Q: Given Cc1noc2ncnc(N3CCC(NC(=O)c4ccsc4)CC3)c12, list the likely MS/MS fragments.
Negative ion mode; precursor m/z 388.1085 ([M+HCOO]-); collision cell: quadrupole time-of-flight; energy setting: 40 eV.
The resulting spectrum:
strong (>30%): 177.0784 149.0454 82.9954
medium (5-30%): 180.0459 175.0634 146.0590 122.0350 79.0296
Collision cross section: 201.6
